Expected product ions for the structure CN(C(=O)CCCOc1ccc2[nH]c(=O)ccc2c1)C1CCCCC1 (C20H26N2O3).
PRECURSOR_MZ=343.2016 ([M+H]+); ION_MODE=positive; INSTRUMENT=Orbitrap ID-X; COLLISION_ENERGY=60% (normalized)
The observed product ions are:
(55.0543, 0.07) <C4H7+>
(58.0288, 0.40) <C2H4NO+>
(83.0856, 0.06) <C6H11+>
(100.0758, 1.00) <C5H10NO+>
(162.0552, 0.23) <C9H8NO2+>
(182.1543, 0.23) <C11H20NO+>
